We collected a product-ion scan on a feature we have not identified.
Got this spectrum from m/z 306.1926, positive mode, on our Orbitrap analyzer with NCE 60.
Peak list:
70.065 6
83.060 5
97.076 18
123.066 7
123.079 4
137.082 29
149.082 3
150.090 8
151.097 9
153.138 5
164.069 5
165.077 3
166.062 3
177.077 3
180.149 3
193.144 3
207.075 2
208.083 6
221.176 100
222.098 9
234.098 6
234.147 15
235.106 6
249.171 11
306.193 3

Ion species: [M+H]+
Top-ranked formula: C15H23N5O2
SMILES: CCCCCN1CCCn2c1nc1c2c(=O)n(C)c(=O)n1C
